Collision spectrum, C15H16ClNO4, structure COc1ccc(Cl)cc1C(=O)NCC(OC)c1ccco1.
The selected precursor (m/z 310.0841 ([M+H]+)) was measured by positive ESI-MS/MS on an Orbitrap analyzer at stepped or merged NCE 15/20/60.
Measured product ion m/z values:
Faint	95.049 [C6H7O+], 171.992
Moderate	113.015 [C6H6Cl+], 125.986 [C6H3ClO+], 129.010 [C6H6ClO+], 139.006
Intense	169.005 [C8H6ClO2+], 278.058 [C14H13ClNO3+]
